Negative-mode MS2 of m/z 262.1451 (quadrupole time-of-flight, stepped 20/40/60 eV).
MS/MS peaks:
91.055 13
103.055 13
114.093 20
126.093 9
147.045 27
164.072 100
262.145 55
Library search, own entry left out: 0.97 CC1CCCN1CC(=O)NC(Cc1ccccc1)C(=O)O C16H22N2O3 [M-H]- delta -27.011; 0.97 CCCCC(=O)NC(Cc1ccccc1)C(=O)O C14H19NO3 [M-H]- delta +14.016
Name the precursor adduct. [M-H]-
Which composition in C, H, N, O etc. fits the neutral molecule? C15H21NO3
SMILES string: C(c1ccccc1)C(NC(=O)CCC(C)C)C(=O)O
